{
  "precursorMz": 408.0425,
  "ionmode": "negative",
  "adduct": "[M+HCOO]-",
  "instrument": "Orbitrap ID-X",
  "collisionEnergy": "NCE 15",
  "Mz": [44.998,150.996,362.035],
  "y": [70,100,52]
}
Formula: C16H14ClN3O3S
Fragments: 150.996 C8H4ClO-
Rdbe: 11
Groups: amide, methoxy, benzene ring, thiophene, pyrimidine, aryl chloride
Smiles: COc1cc(Cl)ccc1C(=O)NCCn1cnc2ccsc2c1=O
